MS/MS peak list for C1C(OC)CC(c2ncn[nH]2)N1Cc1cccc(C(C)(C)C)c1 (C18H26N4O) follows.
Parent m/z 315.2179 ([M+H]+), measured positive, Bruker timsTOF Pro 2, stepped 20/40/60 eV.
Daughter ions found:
91.056:6 104.063:5 105.071:7 117.071:14 119.087:8 131.087:2 132.094:11 135.068:7 147.118:100 167.094:7 246.186:12 315.219:98
CCS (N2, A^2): 179.7
